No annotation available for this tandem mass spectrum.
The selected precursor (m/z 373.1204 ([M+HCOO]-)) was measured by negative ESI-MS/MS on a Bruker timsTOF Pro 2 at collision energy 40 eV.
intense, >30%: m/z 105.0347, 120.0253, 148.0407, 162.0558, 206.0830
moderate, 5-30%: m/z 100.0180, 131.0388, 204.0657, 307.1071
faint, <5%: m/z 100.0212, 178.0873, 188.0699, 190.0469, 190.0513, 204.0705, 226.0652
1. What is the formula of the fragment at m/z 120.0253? C7H3FN-
2. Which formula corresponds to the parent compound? C18H17FN2O3
3. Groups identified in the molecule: amide, alcohol, nitrile, benzene ring, aryl fluoride
4. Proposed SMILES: CC(O)CNC(=O)c1cccc(OCc2ccc(C#N)c(F)c2)c1
